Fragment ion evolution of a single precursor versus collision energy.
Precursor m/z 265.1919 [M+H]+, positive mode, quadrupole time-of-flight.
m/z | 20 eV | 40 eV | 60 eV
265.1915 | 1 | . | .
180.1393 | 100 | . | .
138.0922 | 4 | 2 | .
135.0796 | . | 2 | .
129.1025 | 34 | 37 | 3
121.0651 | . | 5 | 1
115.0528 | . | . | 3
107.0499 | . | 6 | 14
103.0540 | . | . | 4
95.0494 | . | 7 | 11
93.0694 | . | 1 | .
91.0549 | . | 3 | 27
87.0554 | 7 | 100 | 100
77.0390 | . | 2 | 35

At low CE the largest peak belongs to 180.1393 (C11H18NO+); by high CE, 87.0554 (C3H7N2O+) is largest.
{"fragments": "180.1393 C11H18NO+; 129.1025 C6H13N2O+; 107.0499 C7H7O+; 95.0494 C6H7O+; 91.0549 C7H7+; 87.0554 C3H7N2O+; 77.0390 C6H5+", "formula": "C15H24N2O2", "smiles": "CC(C)NC(=O)NCCOc1ccccc1C(C)C"}
